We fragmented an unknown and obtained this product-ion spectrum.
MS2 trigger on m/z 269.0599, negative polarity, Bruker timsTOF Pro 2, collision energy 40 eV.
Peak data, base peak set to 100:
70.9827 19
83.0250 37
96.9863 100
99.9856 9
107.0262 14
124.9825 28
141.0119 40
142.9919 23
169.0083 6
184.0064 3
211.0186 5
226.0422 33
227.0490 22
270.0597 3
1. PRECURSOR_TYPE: [M-H]-
2. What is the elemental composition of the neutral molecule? C11H14N2O4S
3. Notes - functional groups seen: ester; amide; methoxy; thiazole
4. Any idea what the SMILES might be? COC1CC(OC(=O)c2csc(NC(C)=O)n2)C1
5. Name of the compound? 3-methoxycyclobutyl 2-acetamido-1,3-thiazole-4-carboxylate
